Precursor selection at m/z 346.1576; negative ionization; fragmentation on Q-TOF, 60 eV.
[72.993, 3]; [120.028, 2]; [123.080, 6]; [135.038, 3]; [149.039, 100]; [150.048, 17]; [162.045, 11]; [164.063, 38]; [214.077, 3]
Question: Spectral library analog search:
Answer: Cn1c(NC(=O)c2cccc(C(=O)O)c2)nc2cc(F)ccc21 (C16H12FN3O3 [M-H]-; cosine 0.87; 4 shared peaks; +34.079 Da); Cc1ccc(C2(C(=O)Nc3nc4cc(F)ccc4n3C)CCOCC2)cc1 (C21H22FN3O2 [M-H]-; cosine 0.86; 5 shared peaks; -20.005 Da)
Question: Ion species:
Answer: [M-H]-
Question: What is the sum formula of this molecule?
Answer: C18H22FN3O3
Question: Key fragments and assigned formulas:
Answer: 164.063 C8H7FN3-; 150.048 C7H5FN3-; 135.038 C7H4FN2-; 123.080 C8H11O-
Question: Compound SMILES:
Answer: Cn1c(N2CCC(C3CCC(C(=O)O)O3)CC2)nc2c(F)cccc21
